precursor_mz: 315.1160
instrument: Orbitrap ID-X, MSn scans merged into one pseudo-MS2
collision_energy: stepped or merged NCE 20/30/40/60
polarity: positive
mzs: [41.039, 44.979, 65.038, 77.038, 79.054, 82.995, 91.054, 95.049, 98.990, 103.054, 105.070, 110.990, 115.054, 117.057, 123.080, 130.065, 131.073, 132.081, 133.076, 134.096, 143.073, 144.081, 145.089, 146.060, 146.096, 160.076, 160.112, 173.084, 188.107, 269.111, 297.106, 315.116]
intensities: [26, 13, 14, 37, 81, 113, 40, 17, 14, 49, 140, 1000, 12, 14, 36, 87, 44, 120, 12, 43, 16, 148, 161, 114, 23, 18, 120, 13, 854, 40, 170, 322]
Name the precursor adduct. [M+H]+
Major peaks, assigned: 297.106 C17H17N2OS+; 188.107 C12H14NO+; 110.990 C5H3OS+
What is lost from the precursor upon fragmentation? H2O (water) to 297.106
Best-fit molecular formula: C17H18N2O2S
Determine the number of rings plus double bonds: 10
Notes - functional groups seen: amide; lactam; benzene ring; thiophene
What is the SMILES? O=C1C(NC(=O)c2cccs2)CCN1c1cc(C)cc(C)c1
